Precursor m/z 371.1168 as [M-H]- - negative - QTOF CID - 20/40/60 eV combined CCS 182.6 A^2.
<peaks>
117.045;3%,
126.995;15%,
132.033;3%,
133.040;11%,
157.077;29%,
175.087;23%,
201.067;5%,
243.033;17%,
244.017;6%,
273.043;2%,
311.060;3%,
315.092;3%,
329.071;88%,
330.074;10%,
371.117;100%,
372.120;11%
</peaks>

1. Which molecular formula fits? C20H21ClN2O3
2. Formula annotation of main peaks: 329.071 C17H14ClN2O3-, 243.033 C13H8ClN2O-, 175.087 C10H11N2O-, 157.077 C10H9N2-, 126.995 C6H4ClO-
3. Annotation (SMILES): CC(C)Oc1ccc(Cl)cc1C(=O)N1CC(C)C(=O)Nc2ccccc21
